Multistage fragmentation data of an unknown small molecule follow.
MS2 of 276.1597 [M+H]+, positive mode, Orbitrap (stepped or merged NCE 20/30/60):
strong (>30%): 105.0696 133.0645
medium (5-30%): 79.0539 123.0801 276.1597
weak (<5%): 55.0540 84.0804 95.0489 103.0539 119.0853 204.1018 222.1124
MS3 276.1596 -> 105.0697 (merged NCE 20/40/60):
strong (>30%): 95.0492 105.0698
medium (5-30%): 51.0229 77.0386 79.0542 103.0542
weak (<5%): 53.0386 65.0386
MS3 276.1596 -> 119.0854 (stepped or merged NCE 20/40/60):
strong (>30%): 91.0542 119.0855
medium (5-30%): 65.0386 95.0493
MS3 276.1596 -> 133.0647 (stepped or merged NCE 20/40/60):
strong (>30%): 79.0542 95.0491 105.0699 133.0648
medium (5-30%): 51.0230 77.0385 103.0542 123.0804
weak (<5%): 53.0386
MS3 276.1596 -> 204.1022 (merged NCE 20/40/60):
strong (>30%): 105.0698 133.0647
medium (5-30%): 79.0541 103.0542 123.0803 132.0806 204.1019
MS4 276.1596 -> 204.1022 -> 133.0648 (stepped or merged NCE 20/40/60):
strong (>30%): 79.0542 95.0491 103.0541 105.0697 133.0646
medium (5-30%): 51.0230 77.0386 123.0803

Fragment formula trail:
C16H22NO3+ -(C8H13NO3)-> C8H9+
C16H22NO3+ -(C7H13NO2)-> C9H9O+
C16H22NO3+ -(C4H8O)-> C12H14NO2+ -(C3H5NO)-> C9H9O+
Give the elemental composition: C16H21NO3. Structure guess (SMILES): Cc1ccc(C(=O)N(CCC(=O)O)CC2CC2)cc1C.
